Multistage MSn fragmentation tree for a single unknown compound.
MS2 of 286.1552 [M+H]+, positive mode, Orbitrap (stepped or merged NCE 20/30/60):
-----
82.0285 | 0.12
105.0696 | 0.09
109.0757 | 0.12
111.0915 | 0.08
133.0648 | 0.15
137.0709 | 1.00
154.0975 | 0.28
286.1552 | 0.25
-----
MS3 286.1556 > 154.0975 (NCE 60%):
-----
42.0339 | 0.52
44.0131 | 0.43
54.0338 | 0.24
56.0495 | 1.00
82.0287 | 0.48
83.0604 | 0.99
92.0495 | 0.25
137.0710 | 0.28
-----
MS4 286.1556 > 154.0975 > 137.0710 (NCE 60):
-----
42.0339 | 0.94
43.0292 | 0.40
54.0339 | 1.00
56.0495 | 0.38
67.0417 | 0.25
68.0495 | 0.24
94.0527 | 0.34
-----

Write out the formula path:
C16H20N3O2+ -(C9H8O)-> C7H12N3O+ -(H3N)-> C7H9N2O+
Q: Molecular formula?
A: C16H19N3O2
Q: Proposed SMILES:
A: CCc1nn(C)cc1C(=O)NC1c2ccccc2CC1O
